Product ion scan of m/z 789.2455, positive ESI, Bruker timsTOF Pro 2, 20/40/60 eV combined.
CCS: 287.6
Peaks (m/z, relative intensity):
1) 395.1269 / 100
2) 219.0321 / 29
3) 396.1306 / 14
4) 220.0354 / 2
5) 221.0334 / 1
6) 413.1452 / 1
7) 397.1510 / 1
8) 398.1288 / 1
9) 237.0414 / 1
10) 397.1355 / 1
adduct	[2M+H]+
formula	C21H19ClN4O2
smiles	Cc1cc(C(=O)Nc2ccc3c(c2)C(=O)N(C)CC3)nn1-c1cccc(Cl)c1
